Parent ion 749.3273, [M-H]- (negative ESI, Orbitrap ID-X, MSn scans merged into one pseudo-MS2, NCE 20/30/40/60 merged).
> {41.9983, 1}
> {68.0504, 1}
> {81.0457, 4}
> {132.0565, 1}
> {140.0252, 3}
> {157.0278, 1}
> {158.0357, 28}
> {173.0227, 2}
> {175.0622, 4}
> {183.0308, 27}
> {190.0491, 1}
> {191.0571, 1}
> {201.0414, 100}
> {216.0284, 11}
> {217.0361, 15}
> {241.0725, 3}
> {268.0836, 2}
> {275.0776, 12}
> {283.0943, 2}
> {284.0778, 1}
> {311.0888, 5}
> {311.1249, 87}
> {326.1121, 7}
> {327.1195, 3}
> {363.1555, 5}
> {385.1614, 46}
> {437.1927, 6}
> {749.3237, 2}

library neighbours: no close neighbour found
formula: C37H42N12O6
fragments: 201.0414 C9H5N4O2-, 183.0308 C9H3N4O-, 158.0357 C8H4N3O-
smiles: C(C)n1nc(C)cc1C(=O)Nc1nc2cc(C(N)=O)ccc2n1CC=CCn1c(NC(=O)c2cc(C)nn2CC)nc2cc(C(N)=O)cc(OCCCO)c21
name: STING agonist-3
